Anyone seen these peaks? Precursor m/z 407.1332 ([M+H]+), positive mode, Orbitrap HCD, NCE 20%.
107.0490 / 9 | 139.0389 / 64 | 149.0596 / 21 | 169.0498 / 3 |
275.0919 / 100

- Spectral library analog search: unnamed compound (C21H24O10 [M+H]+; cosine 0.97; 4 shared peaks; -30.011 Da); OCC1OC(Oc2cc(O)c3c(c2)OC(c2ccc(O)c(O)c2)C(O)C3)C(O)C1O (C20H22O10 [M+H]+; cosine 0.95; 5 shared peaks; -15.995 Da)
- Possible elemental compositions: C15H29Cl2FN2O3S (-0.2 ppm), C14H20F6N4OS (-0.7 ppm), C20H22O9 (-1.1 ppm), C22H25ClFO2P (-1.4 ppm); 90 CHNOPSFCl formulas within 5 ppm
- Which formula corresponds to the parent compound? C20H22O9
- Are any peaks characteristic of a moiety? 107.0490 = hydroxybenzyl
- Annotated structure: OCC1OC(Oc2cc(O)c3c(c2)OC(c2ccc(O)cc2)C(O)C3)C(O)C1O
